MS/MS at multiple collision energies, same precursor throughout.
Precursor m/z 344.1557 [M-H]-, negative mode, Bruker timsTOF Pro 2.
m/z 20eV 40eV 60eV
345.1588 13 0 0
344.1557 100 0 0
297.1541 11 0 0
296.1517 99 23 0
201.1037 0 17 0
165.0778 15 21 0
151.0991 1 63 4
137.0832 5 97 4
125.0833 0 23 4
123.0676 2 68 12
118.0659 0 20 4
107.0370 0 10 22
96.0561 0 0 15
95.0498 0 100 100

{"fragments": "296.1517 C16H18N5O-, 201.1037 C12H13N2O-, 165.0778 C7H9N4O-, 151.0991 C7H11N4-, 137.0832 C6H9N4-, 125.0833 C5H9N4-, 123.0676 C5H7N4-, 118.0659 C8H8N-", "formula": "C17H23N5OS", "smiles": "CSCCc1ccccc1NC(=O)C1Cn2c(C)nnc2CN1C", "name": "3,7-dimethyl-N-{2-[2-(methylsulfanyl)ethyl]phenyl}-5H,6H,7H,8H-[1,2,4]triazolo[4,3-a]pyrazine-6-carboxamide"}
